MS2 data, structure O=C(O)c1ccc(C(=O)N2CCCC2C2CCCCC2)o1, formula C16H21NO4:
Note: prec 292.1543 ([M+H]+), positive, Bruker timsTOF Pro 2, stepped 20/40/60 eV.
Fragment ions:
292.155, 999 C16H22NO4+
139.003, 991 C6H3O4+
168.030, 227 C7H6NO4+
95.086, 218 C7H11+
156.030, 173 C6H6NO4+
81.070, 170 C6H9+
95.013, 157 C5H3O2+
67.054, 52 C5H7+
79.054, 49 C6H7+
137.133, 38 C10H17+
138.019, 20 C6H4NO3+
CCS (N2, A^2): 170.6
